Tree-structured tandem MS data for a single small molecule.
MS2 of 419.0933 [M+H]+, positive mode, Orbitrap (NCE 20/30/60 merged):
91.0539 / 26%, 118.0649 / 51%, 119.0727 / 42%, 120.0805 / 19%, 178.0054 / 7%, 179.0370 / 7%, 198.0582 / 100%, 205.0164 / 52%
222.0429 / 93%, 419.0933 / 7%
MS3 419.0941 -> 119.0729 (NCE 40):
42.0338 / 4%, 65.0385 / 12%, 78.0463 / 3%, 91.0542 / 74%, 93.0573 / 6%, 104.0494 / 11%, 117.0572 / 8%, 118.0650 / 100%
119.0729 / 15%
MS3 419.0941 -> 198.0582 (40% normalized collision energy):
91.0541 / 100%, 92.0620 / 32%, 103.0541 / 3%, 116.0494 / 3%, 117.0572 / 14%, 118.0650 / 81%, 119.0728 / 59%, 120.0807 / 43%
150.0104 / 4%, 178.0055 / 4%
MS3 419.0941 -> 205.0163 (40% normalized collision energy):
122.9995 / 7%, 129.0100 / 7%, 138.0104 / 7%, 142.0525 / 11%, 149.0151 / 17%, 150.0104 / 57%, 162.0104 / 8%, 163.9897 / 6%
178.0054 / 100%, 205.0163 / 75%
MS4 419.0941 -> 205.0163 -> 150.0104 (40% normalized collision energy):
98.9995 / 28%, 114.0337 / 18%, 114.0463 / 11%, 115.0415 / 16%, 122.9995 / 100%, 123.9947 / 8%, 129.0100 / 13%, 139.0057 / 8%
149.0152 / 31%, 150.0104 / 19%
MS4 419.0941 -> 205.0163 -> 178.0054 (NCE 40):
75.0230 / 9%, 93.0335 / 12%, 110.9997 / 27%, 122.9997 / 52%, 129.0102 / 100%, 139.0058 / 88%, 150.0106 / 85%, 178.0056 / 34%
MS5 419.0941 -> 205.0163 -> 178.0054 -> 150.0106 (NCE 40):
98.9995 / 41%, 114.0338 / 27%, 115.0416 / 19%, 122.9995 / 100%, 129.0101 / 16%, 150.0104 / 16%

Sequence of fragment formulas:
C19H20ClN4O3S+ -(C11H11ClN3O3S)-> C8H9N+
C19H20ClN4O3S+ -(C10H8ClN3O)-> C9H12NO2S+
C19H20ClN4O3S+ -(C9H14N2O2S)-> C10H6ClN2O+ -(C2HNO)-> C8H5ClN+
C19H20ClN4O3S+ -(C9H14N2O2S)-> C10H6ClN2O+ -(CHN)-> C9H5ClNO+ -(CO)-> C8H5ClN+
FORMULA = C19H19ClN4O3S
SMILES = c1n[nH]c(-c2ccc(Cl)cc2)c1C(=O)NC(C)c1cccc(NS(C)(=O)=O)c1
